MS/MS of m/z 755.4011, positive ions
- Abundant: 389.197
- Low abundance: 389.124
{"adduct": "[2M+Na]+", "formula": "C21H26N4O2", "instrument": "Bruker timsTOF Pro 2", "collision_energy": "60 eV", "ccs": "270.7"}
